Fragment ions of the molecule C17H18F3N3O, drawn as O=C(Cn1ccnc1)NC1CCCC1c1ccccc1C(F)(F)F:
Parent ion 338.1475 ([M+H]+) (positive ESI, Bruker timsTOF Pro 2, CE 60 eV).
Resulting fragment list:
{"peaks": [[69.045,12,"C3H5N2+"],[81.045,8,"C4H5N2+"],[109.044,18,"C7H6F+"],[126.067,4,"C5H8N3O+"],[128.063,4],[129.070,3,"C10H9+"],[141.052,3,"C8H7F2+"],[145.046,3],[146.053,3],[147.061,7,"C10H8F+"],[152.062,8],[153.071,22],[159.042,100,"C8H6F3+"],[165.052,9],[170.097,3,"C12H12N+"],[171.060,4,"C12H8F+"],[173.077,11],[177.052,4],[185.058,4,"C10H8F3+"],[188.088,3]]}
CCS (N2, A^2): 176.5
